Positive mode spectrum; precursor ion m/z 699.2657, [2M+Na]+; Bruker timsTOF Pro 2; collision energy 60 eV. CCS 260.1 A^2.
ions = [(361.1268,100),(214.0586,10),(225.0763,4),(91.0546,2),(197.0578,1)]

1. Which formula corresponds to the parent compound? C18H18N4O3
2. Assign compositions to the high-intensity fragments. 361.1268 C18H18N4NaO3+
3. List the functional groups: ester, amide, benzene ring, pyrazole, pyrimidine
4. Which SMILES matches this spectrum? Cc1cc(C)n2ncc(C(=O)NCC(=O)OCc3ccccc3)c2n1
